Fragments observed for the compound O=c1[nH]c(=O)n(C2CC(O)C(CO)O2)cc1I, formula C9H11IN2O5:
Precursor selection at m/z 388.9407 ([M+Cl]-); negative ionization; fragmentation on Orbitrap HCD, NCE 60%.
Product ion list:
BEGIN PEAKS
41.9981 = 100%
126.9043 = 41%
236.9155 = 24%
END PEAKS
